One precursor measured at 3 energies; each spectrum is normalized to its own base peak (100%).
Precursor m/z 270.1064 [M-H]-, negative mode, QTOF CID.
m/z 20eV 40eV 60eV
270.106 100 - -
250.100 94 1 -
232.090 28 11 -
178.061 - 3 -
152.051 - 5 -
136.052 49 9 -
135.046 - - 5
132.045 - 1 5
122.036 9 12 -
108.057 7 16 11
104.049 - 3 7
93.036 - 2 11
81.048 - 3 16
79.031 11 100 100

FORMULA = C12H15F2N3O2
NAME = N-[(4,4-difluoro-1-hydroxycyclohexyl)methyl]pyrazine-2-carboxamide
SMILES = O=C(NCC1(O)CCC(F)(F)CC1)c1cnccn1
